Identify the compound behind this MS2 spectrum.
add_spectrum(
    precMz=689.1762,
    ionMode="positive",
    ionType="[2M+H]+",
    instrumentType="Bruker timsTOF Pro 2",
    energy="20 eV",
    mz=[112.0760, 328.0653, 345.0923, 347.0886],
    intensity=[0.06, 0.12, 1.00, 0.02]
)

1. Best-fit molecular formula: C14H17FN2O5S
2. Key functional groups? carboxylic acid; amide; sulfonamide; benzene ring; aryl fluoride
3. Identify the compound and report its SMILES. Cc1cc(S(=O)(=O)NCC2(CC(N)=O)CC2)cc(C(=O)O)c1F
